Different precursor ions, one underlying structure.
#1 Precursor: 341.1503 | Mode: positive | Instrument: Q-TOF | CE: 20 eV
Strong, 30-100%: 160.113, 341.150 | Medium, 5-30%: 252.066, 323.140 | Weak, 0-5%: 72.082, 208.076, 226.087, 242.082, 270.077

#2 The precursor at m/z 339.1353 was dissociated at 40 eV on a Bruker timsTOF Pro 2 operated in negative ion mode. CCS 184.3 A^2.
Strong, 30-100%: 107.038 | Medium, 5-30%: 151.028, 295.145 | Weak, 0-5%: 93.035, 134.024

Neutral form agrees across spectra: 340.1430 from 341.1503 as [M+H]+; 340.1426 from 339.1353 as [M-H]-.
Formula	C19H20N2O4
Fragments	from the [M-H]- precursor, 295.145 C18H19N2O2-; 151.028 C7H5NO3-; 134.024 C7H4NO2-; 107.038 C6H5NO-; 93.035 C6H5O-
Name	2-hydroxy-5-[2-phenyl-2-(pyrrolidin-1-yl)acetamido]benzoic acid
Smiles	O=C(O)c1cc(NC(=O)C(c2ccccc2)N2CCCC2)ccc1O
